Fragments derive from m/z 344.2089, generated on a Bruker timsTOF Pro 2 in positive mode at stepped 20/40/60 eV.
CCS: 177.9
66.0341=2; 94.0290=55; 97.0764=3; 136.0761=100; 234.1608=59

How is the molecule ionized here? [M+H]+
Composition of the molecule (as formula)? C18H25N5O2
Ion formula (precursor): C18H26N5O2+
Which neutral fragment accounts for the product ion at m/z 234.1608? C5H6N2O
Which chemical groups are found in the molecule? amide; tertiary amine; piperazine
Best-matching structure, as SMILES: CC(C)n1cccc1C(=O)N1CCN(C)C(c2nc(C3CC3)no2)C1
